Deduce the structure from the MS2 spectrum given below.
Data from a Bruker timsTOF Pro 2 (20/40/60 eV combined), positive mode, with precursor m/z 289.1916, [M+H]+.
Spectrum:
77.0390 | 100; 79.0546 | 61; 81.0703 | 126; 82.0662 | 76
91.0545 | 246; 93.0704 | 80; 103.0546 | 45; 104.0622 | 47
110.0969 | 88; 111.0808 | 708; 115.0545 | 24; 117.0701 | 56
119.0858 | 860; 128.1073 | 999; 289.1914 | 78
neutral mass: 288.1838
diagnostic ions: 91.0545 = benzyl/tropylium, 77.0390 = phenyl
formula: C17H24N2O2
rdbe: 7
groups: urea, benzene ring
smiles: c1(CNC(=O)NC2CC23CCOCC3)ccc(C)cc1C
